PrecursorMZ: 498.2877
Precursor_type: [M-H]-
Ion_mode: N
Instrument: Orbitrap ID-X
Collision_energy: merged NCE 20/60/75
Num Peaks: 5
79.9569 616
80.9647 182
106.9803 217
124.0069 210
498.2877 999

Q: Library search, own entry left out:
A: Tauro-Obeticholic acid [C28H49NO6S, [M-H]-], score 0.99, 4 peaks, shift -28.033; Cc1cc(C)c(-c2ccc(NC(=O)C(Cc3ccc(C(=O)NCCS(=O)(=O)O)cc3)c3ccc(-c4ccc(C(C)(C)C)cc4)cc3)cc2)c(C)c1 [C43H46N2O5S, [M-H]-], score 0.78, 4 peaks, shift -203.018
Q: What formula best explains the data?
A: C26H45NO6S
Q: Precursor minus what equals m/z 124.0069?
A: C24H38O3
Q: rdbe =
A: 5
Q: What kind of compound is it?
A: Steroids and steroid derivatives / Bile acids, alcohols and derivatives
Q: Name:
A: Taurodeoxycholic acid
Q: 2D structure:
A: CC(CCC(=O)NCCS(=O)(=O)O)C1CCC2C3CCC4CC(O)CCC4(C)C3CC(O)C12C
Q: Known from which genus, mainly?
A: Homo
